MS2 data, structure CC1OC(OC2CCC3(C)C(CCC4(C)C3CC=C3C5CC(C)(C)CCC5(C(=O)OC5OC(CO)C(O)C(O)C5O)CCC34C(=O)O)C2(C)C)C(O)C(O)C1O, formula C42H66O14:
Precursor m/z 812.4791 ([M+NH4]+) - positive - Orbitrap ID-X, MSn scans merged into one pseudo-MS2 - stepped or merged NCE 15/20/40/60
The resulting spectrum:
mass_to_charge = { 93.070, 95.085, 107.086, 119.086, 121.101, 135.117, 163.148, 189.164, 423.324, 469.331 };
y = { 9, 15, 26, 20, 21, 13, 10, 16, 21, 100 };
ion = ["C7H9+", "C7H11+", "C8H11+", "C9H11+", "C9H13+", "C10H15+", "C12H19+", "C14H21+", "C29H43O2+", "C30H45O4+"]
